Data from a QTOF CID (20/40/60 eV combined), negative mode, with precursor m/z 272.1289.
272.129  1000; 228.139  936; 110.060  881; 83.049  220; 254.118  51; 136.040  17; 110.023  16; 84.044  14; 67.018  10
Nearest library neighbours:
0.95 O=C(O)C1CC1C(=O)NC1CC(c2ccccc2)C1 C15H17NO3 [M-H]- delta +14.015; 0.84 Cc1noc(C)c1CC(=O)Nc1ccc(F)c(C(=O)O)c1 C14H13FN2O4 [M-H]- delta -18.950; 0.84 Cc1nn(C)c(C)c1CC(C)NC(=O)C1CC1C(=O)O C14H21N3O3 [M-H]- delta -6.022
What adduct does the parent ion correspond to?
[M-H]-
Identify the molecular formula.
C16H19NO3
Annotate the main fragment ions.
254.118 C16H16NO2-; 228.139 C15H18NO-; 110.060 C6H8NO-; 83.049 C5H7O-
Losses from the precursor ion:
H2O (water) to 254.118; CO2 (carbon dioxide) to 228.139
Which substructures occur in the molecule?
carboxylic acid, amide, benzene ring
Which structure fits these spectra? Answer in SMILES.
CC1(c2ccccc2)CC(NC(=O)C2CC2C(=O)O)C1
